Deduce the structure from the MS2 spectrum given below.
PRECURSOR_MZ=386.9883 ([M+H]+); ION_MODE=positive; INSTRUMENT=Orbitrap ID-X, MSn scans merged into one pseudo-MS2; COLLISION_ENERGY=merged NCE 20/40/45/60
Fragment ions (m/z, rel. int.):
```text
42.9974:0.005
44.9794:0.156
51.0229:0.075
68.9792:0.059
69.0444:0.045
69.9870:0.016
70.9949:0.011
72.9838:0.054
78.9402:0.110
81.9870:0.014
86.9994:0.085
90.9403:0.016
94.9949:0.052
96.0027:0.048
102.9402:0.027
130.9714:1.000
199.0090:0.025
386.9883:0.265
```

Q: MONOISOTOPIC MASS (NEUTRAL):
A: 385.9814
Q: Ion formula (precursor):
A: C16H14Cl3N2OS+
Q: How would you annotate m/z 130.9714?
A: C5H4ClS+
Q: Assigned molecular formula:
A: C16H13Cl3N2OS
Q: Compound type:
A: Benzene and substituted derivatives / Benzylethers
Q: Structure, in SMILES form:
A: Clc1ccc(C(Cn2ccnc2)OCc2ccsc2Cl)c(Cl)c1
Q: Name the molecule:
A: Tioconazole
